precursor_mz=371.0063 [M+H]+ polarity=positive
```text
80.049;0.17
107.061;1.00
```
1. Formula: C14H15BrN2O3S
2. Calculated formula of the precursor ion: C14H16BrN2O3S+
3. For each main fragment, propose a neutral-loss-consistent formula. 107.061 C6H7N2+; 80.049 C5H6N+
4. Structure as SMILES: CCOc1ccc(Br)cc1S(=O)(=O)NCc1ccncc1
5. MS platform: Bruker timsTOF Pro 2
6. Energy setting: 40 eV
7. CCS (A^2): 181.0
